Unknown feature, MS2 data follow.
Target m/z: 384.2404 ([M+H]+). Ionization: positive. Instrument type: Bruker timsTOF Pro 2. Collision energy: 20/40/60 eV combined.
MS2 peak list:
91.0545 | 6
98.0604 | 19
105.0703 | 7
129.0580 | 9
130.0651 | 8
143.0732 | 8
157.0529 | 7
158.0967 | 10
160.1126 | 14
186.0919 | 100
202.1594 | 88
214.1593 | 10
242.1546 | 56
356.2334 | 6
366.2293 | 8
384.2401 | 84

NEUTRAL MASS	383.2321
PRECURSOR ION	C21H30N5O2+
FORMULA	C21H29N5O2
GROUPS	amide, lactam, benzene ring
SMILES	CCCc1c(C(=O)NC2CCN(C)C2=O)nnn1-c1ccc(C(C)(C)C)cc1
NAME	1-(4-tert-butylphenyl)-N-(1-methyl-2-oxopyrrolidin-3-yl)-5-propyl-1H-1,2,3-triazole-4-carboxamide
